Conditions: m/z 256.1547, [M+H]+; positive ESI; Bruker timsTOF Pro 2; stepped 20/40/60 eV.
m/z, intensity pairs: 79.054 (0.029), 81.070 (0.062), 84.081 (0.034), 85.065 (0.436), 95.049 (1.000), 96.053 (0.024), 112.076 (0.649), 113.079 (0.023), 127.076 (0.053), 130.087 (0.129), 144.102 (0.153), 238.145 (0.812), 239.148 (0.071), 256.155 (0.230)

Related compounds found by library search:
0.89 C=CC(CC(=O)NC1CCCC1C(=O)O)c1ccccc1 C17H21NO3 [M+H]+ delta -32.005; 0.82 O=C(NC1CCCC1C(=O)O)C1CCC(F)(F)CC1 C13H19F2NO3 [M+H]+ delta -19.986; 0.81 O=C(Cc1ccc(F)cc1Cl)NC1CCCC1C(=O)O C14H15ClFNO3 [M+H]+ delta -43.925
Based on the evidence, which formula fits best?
C13H21NO4
What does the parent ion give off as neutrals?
H2O (water) to 238.145
How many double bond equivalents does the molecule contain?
4
Resolved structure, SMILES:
O=C(CC1CCCCO1)NC1CCCC1C(=O)O
What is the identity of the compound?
rac-(1R,2S)-2-[2-(oxan-2-yl)acetamido]cyclopentane-1-carboxylic acid
